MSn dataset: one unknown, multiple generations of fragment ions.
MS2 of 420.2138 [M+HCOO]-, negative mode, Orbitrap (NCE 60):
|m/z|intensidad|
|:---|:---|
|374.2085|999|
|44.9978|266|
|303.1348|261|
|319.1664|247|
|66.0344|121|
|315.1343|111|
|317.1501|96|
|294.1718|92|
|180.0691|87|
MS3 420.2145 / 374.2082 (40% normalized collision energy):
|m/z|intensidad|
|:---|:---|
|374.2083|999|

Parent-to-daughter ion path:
C22H26N7O2-, minus CH2O2 gives C21H24N7-
Question: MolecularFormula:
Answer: C21H25N7
Question: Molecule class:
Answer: Piperazines
Question: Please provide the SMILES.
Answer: Cc1cc(Nc2cc(N3CCN(C)CC3)nc(C=Cc3ccccc3)n2)n[nH]1
